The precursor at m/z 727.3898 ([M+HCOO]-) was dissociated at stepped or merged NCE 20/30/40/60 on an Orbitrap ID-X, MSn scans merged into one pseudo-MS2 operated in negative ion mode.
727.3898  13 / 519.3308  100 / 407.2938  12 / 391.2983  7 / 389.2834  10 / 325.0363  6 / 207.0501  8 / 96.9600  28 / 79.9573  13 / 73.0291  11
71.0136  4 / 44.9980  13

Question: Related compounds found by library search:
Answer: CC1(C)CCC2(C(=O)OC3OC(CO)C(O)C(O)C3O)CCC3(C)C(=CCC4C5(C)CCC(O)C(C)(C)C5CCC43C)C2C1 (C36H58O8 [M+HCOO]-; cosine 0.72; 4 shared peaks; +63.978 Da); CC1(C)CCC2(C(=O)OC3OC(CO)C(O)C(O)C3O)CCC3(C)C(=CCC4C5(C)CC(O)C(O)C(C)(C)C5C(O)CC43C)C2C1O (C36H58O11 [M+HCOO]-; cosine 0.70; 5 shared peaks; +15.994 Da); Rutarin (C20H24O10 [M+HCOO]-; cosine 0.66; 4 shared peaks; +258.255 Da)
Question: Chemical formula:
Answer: C36H58O12
Question: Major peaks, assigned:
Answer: 519.3308 C30H47O7-, 407.2938 C28H39O2-, 207.0501 C7H11O7-, 73.0291 C3H5O2-, 71.0136 C3H3O2-, 44.9980 CHO2-
Question: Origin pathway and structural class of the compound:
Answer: Terpenoids > Triterpenoids
Question: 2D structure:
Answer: CC1(C)CCC2(C(=O)OC3OC(CO)C(O)C(O)C3O)CCC3(C)C(=CCC4C5(C)CC(O)C(O)C(C)(CO)C5C(O)CC43C)C2C1O
Question: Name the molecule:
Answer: Combreglucoside
Question: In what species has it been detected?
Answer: Combretum quadrangulare, Combretum nigricans
